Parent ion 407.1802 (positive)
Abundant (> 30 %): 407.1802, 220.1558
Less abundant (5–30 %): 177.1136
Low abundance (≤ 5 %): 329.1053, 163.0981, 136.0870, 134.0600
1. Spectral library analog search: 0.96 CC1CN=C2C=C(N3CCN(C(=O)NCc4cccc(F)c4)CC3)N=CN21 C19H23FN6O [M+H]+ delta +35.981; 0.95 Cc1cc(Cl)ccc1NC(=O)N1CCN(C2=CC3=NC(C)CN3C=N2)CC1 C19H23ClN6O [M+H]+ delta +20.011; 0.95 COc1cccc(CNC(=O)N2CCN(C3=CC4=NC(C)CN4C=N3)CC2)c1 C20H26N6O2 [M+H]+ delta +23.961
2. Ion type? [M+H]+
3. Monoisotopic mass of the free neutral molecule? 406.1729
4. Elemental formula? C19H21F3N6O
5. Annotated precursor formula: C19H22F3N6O+
6. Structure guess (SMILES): c1(NC(=O)N2CCN(C3=CC4=NCC(C)N4C=N3)CC2)ccc(C(F)(F)F)cc1
7. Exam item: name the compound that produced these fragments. 4-{3-METHYL-2H,3H-IMIDAZO[1,2-C]PYRIMIDIN-7-YL}-N-[4-(TRIFLUOROMETHYL)PHENYL]PIPERAZINE-1-CARBOXAMIDE
8. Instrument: Orbitrap ID-X
9. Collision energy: stepped or merged NCE 20/45/60
